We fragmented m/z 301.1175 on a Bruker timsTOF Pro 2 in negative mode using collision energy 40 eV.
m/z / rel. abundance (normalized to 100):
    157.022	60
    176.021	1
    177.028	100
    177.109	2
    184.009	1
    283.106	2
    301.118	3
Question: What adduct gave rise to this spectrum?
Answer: [M-H]-
Question: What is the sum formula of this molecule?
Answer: C14H17F3N2O2
Question: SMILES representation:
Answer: CC1CCCC(C(=O)Nc2cc(C(F)(F)F)c[nH]c2=O)C1
